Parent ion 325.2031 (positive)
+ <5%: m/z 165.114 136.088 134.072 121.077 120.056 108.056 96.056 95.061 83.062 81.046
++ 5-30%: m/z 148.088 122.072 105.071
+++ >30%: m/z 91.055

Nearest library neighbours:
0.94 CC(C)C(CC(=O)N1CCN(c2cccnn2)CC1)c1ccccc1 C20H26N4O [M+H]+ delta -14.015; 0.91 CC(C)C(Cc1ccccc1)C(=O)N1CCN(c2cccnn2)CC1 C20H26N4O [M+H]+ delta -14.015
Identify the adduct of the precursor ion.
[M+H]+
Which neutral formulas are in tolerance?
C19H24N4O (+2.5 ppm), C13H26F2N4O3 (-4.5 ppm), C12H29N4O4P (+9.8 ppm); 24 CHNOPSFCl formulas within 10 ppm
Anyone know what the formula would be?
C19H24N4O
RDB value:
10
Key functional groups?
amide; benzene ring; piperazine
Any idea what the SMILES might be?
CC(C)C(C(=O)N1CCN(c2cccnn2)CC1)c1ccccc1
Instrument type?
Bruker timsTOF Pro 2
Which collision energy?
60 eV
Collision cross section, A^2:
174.0
